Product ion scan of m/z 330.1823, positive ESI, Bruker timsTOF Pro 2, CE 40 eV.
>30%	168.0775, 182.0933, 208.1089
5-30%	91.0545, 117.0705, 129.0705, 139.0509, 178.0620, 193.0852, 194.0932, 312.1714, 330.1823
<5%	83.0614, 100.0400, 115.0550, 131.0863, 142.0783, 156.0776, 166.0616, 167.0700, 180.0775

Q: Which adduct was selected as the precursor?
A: [M+H]+
Q: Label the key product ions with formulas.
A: 312.1714 C18H22N3O2+, 208.1089 C10H14N3O2+, 182.0933 C8H12N3O2+, 168.0775 C7H10N3O2+, 139.0509 C6H7N2O2+, 129.0705 C10H9+, 117.0705 C9H9+, 91.0545 C7H7+
Q: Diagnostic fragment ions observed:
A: 91.0545 = benzyl/tropylium
Q: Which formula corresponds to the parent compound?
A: C18H23N3O3
Q: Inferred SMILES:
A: COc1cc(OC)nc(N2CCC(c3ccccc3)C(CO)C2)n1
